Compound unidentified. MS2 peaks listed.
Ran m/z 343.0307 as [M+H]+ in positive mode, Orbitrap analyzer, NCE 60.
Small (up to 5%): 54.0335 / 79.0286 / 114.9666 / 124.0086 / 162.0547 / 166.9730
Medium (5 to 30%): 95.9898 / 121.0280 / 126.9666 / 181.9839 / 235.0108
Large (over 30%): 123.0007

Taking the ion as [M+H]+, the neutral mass is 343.0307 - 1.0073 = 342.0234 Da.
72 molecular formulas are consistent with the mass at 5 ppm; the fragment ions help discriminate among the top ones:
C10H10F4N4OS2 +0.6 ppm, 87%
C8H13ClFN6O2PS +1.0 ppm, 89%
C11H10ClF3N2O5 +1.1 ppm, 90%
C15H10N4O2S2 -3.2 ppm, 100%
Best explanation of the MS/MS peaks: C15H10N4O2S2 (-3.2 ppm, RDBE 13).
Product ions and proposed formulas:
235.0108 C9H7N4S2+, loss of C6H4O2
121.0280 C7H5O2+, loss of C8H6N4S2
Interpreted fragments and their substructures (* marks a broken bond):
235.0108 *CC(*)c1nnc2sc(-c3cccs3)nn12
121.0280 *COc1ccccc1O*
The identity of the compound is c12nnc(C3COc4ccccc4O3)n1nc(-c1cccs1)s2, formula C15H10N4O2S2.
Stereochemistry: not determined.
